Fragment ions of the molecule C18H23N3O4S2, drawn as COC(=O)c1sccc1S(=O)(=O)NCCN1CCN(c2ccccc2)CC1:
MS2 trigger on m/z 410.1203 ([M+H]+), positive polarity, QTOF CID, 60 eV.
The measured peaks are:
# peak_mz	Abundance
104.0502	1000
132.0814	848
204.9627	596
160.1002	576
84.0810	559
120.0815	516
215.9789	457
171.9528	452
125.9775	439
77.0388	418
175.1240	226
174.9525	222
118.0661	192
70.0655	169
141.0013	168
145.0773	134
159.0933	131
173.1078	125
131.0669	124
189.9628	120
